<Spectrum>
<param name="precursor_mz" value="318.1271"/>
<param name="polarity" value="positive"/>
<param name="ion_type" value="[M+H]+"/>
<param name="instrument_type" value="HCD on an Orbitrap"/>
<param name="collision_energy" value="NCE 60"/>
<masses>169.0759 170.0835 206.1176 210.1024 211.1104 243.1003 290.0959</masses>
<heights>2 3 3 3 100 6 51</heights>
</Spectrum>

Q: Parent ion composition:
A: C16H20N3O2S+
Q: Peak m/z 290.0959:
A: C14H16N3O2S+
Q: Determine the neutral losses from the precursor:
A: C2H4 (ethylene) to 290.0959
Q: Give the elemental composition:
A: C16H19N3O2S
Q: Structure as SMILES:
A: Cc1nc(Nc2ccc(S(C)(=O)=O)cc2)cc(C2CCC2)n1
